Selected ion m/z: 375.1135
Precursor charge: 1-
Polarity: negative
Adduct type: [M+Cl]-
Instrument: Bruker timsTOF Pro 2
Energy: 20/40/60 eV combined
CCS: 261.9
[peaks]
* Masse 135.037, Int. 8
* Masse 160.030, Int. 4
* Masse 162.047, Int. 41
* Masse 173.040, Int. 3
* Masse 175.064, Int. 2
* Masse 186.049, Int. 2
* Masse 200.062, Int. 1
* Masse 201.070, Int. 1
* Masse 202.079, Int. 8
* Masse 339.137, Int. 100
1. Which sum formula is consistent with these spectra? C17H17FN6O
2. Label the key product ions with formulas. 339.137 C17H16FN6O-; 202.079 C11H9FN3-; 162.047 C8H5FN3-; 160.030 C8H3FN3-
3. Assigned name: (5R,6R)-5-[(6-fluoroquinazolin-4-yl)amino]-6-(1-methyl-1H-pyrazol-5-yl)piperidin-2-one
4. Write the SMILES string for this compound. Cn1nccc1C1NC(=O)CCC1Nc1ncnc2ccc(F)cc12
